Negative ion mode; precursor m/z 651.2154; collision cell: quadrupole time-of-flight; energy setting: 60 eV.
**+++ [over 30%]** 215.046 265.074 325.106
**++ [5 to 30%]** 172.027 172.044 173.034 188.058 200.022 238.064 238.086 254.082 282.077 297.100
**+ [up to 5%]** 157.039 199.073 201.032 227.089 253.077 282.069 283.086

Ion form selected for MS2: [2M-H]-. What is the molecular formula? C15H14N6O3. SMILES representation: COC(=O)c1cn(-c2cccc(NC(=O)c3ccnn3C)c2)nn1.
